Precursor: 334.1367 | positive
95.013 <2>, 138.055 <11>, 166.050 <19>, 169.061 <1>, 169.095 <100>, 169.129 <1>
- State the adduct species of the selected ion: [M+H]+
- Monoisotopic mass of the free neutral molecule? 333.1300
- Formulas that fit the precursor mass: C12H15N9O3 (-1.1 ppm), C14H18F3N3O3 (-1.8 ppm), C9H24N3O8P (-2.0 ppm), C14H21ClF5N (+3.5 ppm); 25 CHNOPSFCl formulas within 5 ppm
- Elemental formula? C14H18F3N3O3
- Fragmentation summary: 169.095 C6H12F3N2+; 166.050 C8H8NO3+; 138.055 C7H8NO2+
- Proposed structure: CC(NC(=O)c1ccoc1)C(=O)N1CCN(CC(F)(F)F)CC1
- Which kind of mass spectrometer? Orbitrap ID-X
- Which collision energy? 15% (normalized)
